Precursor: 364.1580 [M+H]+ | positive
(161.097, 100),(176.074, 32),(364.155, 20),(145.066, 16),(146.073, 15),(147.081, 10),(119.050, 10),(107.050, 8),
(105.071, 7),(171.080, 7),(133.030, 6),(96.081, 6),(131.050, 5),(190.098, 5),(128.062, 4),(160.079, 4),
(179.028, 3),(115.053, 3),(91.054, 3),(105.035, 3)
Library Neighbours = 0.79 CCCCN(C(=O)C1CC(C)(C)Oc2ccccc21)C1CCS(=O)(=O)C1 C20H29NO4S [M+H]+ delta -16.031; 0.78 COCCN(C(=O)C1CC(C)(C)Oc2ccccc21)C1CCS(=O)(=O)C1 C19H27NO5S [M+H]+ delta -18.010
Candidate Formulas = C19H25NO4S (+0.8 ppm), C14H28F3NO2S2 (-1.7 ppm), C13H26N5O3PS (+3.7 ppm), C16H23F2NO6 (+3.8 ppm); 72 CHNOPSFCl formulas within 10 ppm
Formula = C19H25NO4S
Smiles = C=CCN(C(=O)C1CC(C)(C)Oc2ccccc21)C1CCS(=O)(=O)C1
Instrument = Bruker timsTOF Pro 2
Collision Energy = stepped 20/40/60 eV
Ccs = 190.6
